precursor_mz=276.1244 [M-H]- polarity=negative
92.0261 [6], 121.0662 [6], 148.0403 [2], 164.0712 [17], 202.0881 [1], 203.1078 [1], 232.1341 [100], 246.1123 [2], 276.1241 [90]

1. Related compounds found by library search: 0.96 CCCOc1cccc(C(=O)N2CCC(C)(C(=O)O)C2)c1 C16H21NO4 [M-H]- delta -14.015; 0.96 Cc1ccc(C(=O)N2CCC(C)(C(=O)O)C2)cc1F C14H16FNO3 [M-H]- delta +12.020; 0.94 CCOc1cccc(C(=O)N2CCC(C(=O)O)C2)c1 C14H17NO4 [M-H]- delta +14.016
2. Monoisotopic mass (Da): 277.1314
3. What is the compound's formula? C15H19NO4
4. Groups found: carboxylic acid; amide; benzene ring; pyrrolidine
5. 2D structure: C(C)Oc1cccc(C(=O)N2CCC(C)(C(=O)O)C2)c1
6. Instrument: Bruker timsTOF Pro 2
7. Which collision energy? stepped 20/40/60 eV
8. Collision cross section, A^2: 167.4
